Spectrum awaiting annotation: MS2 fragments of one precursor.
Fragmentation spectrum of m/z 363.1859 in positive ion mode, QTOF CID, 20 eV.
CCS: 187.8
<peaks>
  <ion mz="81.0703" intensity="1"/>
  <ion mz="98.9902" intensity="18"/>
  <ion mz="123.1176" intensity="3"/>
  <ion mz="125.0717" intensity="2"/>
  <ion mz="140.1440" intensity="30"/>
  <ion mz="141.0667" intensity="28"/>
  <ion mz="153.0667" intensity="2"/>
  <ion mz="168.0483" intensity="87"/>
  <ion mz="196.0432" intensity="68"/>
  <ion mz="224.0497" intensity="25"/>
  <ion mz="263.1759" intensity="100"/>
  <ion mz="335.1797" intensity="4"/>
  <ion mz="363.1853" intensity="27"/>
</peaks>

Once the [M+H]+ adduct is accounted for, M = 363.1859 - 1.0073 = 362.1786 Da.
formula_candidates=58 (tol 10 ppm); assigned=C18H26N4O2S; error=+2.7 ppm; rdbe=8
Key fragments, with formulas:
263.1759 C15H23N2O2+, loss of C3H4N2S
141.0667 C6H9N2O2+, loss of C12H18N2S
140.1440 C9H18N+, loss of C9H9N3O2S
123.1176 C9H15+, loss of C9H12N4O2S
These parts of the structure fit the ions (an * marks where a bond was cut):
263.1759 *C(=O)N1CCCC1C(=O)N1CCCC1C1CCCC1
140.1440 *N1CCCC1C1CCCC1
123.1176 *CCCC(*)C1CCCC1
The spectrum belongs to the C18H26N4O2S compound Cc1nnsc1C(=O)N1CCCC1C(=O)N1CCCC1C1CCCC1.
Stereoisomers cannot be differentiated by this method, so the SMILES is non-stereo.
